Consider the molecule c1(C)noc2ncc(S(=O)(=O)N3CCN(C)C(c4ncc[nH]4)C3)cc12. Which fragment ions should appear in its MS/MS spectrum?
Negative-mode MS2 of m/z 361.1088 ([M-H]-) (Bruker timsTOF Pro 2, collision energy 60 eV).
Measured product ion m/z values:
SMALL PEAKS (0-5%): 91.0301 / 92.0261 / 93.0461 / 132.0318 / 212.0099 | MID-SIZE PEAKS (5-30%): 80.0390 / 94.0308 / 106.0303 / 106.0418 / 107.0497 / 115.0302 / 119.0251 / 121.0406 / 122.0245 / 122.0732 / 133.0406 / 142.0399 / 165.1145 / 181.9796 | BIG PEAKS (30-100%): 118.0178
